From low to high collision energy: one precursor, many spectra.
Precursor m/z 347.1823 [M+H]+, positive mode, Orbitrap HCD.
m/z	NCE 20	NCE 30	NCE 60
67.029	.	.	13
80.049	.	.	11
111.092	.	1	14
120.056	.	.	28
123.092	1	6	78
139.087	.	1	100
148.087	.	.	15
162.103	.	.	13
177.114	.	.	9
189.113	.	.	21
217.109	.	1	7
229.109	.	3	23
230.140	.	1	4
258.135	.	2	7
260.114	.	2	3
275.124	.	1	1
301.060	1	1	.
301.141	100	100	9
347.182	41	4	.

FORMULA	C16H22N6O3
SMILES	c12c(=O)[nH]c(=O)n(C)c1nc(-n1nc(C)c(C)c1C)n2CCOCC
